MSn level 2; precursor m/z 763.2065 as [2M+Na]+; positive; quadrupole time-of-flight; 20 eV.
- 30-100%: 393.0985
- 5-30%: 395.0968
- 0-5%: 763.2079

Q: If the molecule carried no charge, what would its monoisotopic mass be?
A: 370.1084
Q: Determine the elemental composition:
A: C20H19ClN2O3
